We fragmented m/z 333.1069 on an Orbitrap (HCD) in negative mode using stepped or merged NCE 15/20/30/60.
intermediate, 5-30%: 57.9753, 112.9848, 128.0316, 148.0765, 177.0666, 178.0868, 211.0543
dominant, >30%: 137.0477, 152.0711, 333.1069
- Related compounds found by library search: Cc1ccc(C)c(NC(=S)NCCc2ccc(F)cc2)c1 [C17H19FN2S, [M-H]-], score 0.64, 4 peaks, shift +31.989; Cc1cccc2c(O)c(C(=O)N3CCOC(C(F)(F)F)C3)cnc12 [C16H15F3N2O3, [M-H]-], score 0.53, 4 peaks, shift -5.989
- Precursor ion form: [M-H]-
- Exact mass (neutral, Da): 334.1151
- So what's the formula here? C17H19FN2O2S
- Any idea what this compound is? 1-(3,5-dimethoxyphenyl)-3-[2-(4-fluorophenyl)ethyl]thiourea
- Identify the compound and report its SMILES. COc1cc(NC(=S)NCCc2ccc(F)cc2)cc(OC)c1
